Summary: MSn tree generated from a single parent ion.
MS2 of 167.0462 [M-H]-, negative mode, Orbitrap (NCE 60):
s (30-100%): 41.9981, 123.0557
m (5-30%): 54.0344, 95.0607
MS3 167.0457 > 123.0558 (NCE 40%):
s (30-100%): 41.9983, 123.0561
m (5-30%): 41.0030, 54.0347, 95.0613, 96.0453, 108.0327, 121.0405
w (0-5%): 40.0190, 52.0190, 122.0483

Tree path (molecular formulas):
C7H7N2O3- -(CO2)-> C6H7N2O-
{"formula": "C7H8N2O3", "smiles": "Cc1nc(C(=O)O)c(=O)[nH]c1C"}
